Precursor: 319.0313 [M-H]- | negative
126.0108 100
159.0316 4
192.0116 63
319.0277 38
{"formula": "C15H13ClN2O2S", "rdbe": "10", "smiles": "S=C(NCc1ccc2c(c1)OCO2)Nc1ccc(Cl)cc1", "instrument": "Orbitrap ID-X", "collision_energy": "20% (normalized)"}
